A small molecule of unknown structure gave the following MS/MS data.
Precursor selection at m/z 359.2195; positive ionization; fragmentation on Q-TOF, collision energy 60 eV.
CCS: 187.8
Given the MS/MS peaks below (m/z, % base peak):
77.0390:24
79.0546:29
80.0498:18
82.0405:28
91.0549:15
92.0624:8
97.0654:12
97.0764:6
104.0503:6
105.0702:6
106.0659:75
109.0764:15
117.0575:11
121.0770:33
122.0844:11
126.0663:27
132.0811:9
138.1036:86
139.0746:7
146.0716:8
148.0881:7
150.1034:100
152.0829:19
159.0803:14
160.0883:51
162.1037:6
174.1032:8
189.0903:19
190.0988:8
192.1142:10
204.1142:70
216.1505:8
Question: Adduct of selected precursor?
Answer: [M+H]+
Question: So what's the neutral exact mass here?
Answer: 358.2117
Question: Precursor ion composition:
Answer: C18H27N6O2+
Question: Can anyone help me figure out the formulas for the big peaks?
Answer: 204.1142 C11H14N3O+; 160.0883 C9H10N3+; 150.1034 C8H12N3+; 138.1036 C7H12N3+; 121.0770 C7H9N2+; 106.0659 C7H8N+; 82.0405 C3H4N3+; 79.0546 C6H7+
Question: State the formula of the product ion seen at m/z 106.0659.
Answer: C7H8N+
Question: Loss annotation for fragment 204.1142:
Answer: C7H13N3O
Question: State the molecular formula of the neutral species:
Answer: C18H26N6O2
Question: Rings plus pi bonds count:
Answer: 9
Question: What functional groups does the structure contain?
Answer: alcohol; aniline nitrogen; pyrimidine
Question: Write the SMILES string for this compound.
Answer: Cc1nc(C)c(C)c(NCC2CC(c3nnc4n3CCOC4)CC2O)n1
